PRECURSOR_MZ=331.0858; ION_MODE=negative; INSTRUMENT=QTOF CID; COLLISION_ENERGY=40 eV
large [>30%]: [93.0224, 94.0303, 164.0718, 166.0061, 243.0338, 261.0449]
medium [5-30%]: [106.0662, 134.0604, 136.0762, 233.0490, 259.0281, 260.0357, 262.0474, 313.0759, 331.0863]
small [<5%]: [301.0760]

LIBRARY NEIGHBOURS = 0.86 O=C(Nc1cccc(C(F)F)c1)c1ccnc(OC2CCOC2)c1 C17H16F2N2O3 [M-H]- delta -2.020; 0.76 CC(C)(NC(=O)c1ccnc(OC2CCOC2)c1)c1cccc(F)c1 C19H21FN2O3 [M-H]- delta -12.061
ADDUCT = [M-H]-
FORMULA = C17H17ClN2O3
FRAGMENTS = 313.0759 C17H14ClN2O2-; 261.0449 C13H10ClN2O2-; 259.0281 C13H8ClN2O2-; 243.0338 C13H8ClN2O-; 166.0061 C8H5ClNO-; 164.0718 C9H10NO2-; 106.0662 C7H8N-; 94.0303 C5H4NO-
RDBE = 10
SMILES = Cc1ccc(Cl)cc1NC(=O)c1ccnc(OC2CCOC2)c1
